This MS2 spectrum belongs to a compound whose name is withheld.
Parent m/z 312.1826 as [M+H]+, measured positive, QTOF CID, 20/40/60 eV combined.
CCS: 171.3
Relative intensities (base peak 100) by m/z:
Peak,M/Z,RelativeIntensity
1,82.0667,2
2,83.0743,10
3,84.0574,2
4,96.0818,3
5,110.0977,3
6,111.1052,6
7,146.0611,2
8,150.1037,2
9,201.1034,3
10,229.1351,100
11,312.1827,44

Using [M+H]+, the arithmetic 312.1826 - 1.0073 gives 311.1753 Da for M.
formula_candidates=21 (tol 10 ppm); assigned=C17H21N5O; error=+2.3 ppm; rdbe=10
Annotated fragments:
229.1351 C14H17N2O+, loss of C3H5N3
201.1034 C12H13N2O+, loss of C5H9N3
111.1052 C7H13N+, loss of C10H9N4O
83.0743 C5H9N+, loss of C12H13N4O
Rough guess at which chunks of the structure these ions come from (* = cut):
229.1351 *C1CCCCN1CCOc1ccccc1C#N
201.1034 *CCCN(*)CCOc1ccccc1C#N
111.1052 *CCN1CCCCC1*
83.0743 *C1CCCCN1*
The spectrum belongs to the C17H21N5O compound Cc1nc(C2CCCCN2CCOc2ccccc2C#N)n[nH]1.
